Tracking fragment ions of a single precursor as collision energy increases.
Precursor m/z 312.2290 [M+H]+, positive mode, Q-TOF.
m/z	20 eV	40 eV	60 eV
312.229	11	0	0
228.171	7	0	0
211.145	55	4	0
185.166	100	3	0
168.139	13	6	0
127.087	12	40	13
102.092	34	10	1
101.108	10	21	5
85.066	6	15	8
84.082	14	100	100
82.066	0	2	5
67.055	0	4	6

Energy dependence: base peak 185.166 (C10H21N2O+) at low CE -> 84.082 (C5H10N+) at high CE.
MS2 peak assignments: 211.145 C11H19N2O2+; 185.166 C10H21N2O+; 168.139 C10H18NO+; 127.087 C6H11N2O+; 102.092 C5H12NO+; 101.108 C5H13N2+; 85.066 C5H9O+; 84.082 C5H10N+
What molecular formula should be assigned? C16H29N3O3
Give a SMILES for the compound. CC(C)CC(=O)N1CCC(NC(=O)NC2CCOCC2)CC1
Structure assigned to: 3-[1-(3-methylbutanoyl)piperidin-4-yl]-1-(oxan-4-yl)urea
